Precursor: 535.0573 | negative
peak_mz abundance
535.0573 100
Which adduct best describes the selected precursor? [M+Cl]-
Calc. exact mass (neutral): 500.0897
Which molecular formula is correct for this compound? C21H20ClF3N4O3S
What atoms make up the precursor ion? C21H20Cl2F3N4O3S-
Instrument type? Orbitrap ID-X
Which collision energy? 15% (normalized)
